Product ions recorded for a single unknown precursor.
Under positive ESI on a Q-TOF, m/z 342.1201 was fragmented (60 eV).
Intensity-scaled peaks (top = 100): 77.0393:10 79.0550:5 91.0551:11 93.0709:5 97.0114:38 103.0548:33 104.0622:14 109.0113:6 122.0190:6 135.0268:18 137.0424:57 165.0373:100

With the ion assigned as [M+H]+, the free molecule has mass 342.1201 - 1.0073 = 341.1128.
Formula: C16H23NO3S2, +2.6 ppm, RDBE 6 (one of 61 candidates at 10 ppm).
Major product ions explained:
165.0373 C9H9OS+, loss of C7H15NO2S
137.0424 C8H9S+, loss of C8H15NO3S
135.0268 C8H7S+, loss of C8H17NO3S
122.0190 C7H6S+, loss of C9H18NO3S
109.0113 C6H5S+, loss of C10H19NO3S
97.0114 C5H5S+, loss of C11H19NO3S
77.0393 C6H5+, loss of C10H19NO3S2
What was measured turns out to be CS(=O)(=O)CC1CCCCN1C(=O)c1csc2c1CCCC2, i.e. C16H23NO3S2.
